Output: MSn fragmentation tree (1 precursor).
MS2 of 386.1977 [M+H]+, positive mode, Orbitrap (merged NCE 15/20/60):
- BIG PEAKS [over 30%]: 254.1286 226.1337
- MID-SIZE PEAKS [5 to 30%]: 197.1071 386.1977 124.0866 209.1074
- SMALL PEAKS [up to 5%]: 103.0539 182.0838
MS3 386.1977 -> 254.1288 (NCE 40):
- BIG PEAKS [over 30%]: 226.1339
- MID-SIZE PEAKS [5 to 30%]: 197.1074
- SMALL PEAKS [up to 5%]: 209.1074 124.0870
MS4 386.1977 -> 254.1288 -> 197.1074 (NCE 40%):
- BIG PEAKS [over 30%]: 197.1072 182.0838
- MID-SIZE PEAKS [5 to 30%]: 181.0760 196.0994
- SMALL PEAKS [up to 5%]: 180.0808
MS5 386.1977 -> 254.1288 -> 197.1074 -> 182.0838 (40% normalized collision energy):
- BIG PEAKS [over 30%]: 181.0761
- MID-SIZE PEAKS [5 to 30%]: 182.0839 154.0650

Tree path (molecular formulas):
C23H24N5O+ -(C8H8N2)-> C15H16N3O+ -(C2H3NO)-> C13H13N2+ -(CH3)-> C12H10N2+
Q: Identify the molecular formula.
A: C23H23N5O
Q: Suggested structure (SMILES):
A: Cc1cc(C)nc(NC(Cc2ccccc2)C(=O)Nc2cccc3[nH]ccc23)n1
